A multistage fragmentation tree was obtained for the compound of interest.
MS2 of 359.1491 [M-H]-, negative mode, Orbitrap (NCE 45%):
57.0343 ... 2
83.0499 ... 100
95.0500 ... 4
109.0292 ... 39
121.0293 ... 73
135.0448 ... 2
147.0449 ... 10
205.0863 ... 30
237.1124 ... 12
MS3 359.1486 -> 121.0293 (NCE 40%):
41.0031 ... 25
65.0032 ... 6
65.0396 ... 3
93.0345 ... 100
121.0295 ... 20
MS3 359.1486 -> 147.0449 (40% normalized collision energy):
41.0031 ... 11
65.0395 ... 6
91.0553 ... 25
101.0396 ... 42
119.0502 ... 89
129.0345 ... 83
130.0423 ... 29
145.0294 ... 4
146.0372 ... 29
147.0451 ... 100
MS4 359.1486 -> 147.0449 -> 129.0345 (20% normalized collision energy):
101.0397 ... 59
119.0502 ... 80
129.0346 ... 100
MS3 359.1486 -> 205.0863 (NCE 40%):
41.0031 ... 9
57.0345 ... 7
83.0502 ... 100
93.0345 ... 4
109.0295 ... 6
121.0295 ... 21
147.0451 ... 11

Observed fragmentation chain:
C20H23O6- -(C13H18O4)-> C7H5O2-
C20H23O6- -(C11H16O4)-> C9H7O2- -(H2O)-> C9H5O-
C20H23O6- -(C8H10O3)-> C12H13O3-
- Empirical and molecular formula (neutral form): C20H24O6
- 2D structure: c1(O)cc(CCC(=O)CCC(Cc2ccc(O)c(O)c2)OC)ccc1O
